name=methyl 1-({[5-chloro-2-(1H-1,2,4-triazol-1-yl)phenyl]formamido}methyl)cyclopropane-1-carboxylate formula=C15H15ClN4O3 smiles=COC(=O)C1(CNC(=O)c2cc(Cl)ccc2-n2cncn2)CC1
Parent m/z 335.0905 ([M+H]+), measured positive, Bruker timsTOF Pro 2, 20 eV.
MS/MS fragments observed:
mass/charge  Abundance  ion
99.0444  6  C5H7O2+
205.0284  24
206.0123  100  C9H5ClN3O+
303.0648  26  C14H12ClN4O2+
335.0910  12  C15H16ClN4O3+
CCS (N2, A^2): 177.0
